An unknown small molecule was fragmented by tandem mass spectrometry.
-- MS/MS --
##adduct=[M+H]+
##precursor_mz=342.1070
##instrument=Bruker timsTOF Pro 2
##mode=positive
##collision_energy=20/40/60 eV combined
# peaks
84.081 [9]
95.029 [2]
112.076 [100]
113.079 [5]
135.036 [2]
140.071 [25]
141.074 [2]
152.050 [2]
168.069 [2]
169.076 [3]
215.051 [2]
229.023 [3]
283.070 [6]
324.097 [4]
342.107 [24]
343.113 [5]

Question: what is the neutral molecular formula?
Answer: C15H14F3N3O3
Question: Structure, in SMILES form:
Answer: CNC(=O)C1(c2nc(-c3ccccc3OC(F)(F)F)no2)CCC1
Question: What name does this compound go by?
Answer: N-methyl-1-{3-[2-(trifluoromethoxy)phenyl]-1,2,4-oxadiazol-5-yl}cyclobutane-1-carboxamide
